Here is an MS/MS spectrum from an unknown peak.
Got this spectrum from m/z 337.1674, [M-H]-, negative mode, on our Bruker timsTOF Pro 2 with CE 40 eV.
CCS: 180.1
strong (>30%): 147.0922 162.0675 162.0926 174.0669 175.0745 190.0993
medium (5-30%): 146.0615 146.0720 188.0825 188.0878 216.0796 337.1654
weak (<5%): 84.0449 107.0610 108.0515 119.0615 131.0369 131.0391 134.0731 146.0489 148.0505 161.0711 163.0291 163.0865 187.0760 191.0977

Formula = C19H22N4O2
Name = 3-{2-hydroxy-5,7-dimethylpyrazolo[1,5-a]pyrimidin-6-yl}-N-(1-phenylethyl)propanamide
Smiles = Cc1nc2cc(O)nn2c(C)c1CCC(=O)NC(C)c1ccccc1
